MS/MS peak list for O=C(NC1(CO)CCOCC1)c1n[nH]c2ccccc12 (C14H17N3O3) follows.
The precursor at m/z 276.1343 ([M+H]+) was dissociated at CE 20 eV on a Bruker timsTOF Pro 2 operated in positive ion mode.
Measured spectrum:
276.1349/6 "C14H18N3O3+"; 258.1241/5 "C14H16N3O2+"; 162.0667/77 "C8H8N3O+"; 145.0401/100 "C8H5N2O+"; 97.0652/5 "C6H9O+"
